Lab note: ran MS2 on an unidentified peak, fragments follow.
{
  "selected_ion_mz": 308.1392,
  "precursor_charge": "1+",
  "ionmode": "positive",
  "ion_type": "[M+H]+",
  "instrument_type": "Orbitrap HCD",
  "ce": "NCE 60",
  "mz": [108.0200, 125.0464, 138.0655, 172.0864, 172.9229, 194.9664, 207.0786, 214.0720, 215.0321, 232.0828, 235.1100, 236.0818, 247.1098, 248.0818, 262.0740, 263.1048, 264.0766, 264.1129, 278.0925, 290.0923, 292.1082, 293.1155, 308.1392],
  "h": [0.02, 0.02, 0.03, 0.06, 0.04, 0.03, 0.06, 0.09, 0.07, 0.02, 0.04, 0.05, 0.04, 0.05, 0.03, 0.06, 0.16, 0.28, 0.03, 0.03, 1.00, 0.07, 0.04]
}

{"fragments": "292.1082 C17H14N3O2+; 264.1129 C16H14N3O+; 264.0766 C15H10N3O2+", "formula": "C18H17N3O2", "groups": "methoxy, aniline nitrogen, benzene ring", "smiles": "COc1ccc(C2=Nc3ccccc3N3CCN=C23)cc1OC"}
